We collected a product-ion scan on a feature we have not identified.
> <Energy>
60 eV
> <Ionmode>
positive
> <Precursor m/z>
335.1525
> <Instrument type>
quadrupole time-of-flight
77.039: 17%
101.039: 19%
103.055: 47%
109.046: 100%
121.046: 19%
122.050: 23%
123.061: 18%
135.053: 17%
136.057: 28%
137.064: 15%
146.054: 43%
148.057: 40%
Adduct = [M+H]+
Formula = C16H19FN4O3
Smiles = Cc1nonc1CNC(=O)N1CC(C)OC(c2ccc(F)cc2)C1
